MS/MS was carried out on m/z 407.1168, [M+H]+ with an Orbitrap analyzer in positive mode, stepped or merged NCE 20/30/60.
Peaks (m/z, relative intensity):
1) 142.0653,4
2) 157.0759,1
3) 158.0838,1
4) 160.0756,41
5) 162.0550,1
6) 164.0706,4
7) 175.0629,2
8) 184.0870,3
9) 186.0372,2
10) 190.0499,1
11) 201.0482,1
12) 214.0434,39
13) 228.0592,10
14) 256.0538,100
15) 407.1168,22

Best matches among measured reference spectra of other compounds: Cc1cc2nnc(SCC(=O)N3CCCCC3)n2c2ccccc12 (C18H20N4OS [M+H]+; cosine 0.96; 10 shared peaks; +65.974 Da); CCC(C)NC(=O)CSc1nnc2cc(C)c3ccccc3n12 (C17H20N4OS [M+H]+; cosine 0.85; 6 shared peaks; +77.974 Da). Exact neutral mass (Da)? 406.1100. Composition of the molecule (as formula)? C21H18N4O3S. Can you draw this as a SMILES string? Cc1cc2nnc(SCC(=O)Nc3ccc4c(c3)OCCO4)n2c2ccccc12.
